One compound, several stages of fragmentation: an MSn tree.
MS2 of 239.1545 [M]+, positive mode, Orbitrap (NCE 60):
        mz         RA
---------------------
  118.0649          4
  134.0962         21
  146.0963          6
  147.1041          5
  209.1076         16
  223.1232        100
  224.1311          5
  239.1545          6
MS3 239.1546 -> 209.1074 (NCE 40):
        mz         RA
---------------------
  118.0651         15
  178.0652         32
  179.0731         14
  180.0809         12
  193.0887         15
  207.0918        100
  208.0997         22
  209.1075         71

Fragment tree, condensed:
C16H19N2+ -(C2H6)-> C14H13N2+
Which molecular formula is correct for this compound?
C16H19N2+
Predicted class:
Benzenoids > Benzene and substituted derivatives > Styrenes
Please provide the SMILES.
CN(C)c1ccc(C=Cc2cccc[n+]2C)cc1
